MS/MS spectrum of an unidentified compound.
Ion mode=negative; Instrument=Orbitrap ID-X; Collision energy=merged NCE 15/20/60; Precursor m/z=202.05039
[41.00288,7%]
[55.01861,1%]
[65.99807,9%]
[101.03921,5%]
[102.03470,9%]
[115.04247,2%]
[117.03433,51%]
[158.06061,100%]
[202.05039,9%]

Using [M-H]-, the arithmetic 202.05039 + 1.0073 gives 203.0577 Da for M.
The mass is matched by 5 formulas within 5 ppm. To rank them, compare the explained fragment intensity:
C11H9NO3 -2.8 ppm, 100%
C5H10N5O2P +2.2 ppm, 43%
C6H10ClN5O +1.4 ppm, 9%
C9H11F2NS -1.8 ppm, 9%
The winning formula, C11H9NO3, shows a -2.8 ppm deviation and RDBE 8.
Working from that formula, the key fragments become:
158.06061 C10H8NO-, loss of carbon dioxide (CO2)
65.99807 C3NO-, loss of C8H8O2
Assigned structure Cc1noc(-c2ccccc2)c1C(=O)O; molecular formula C11H9NO3.
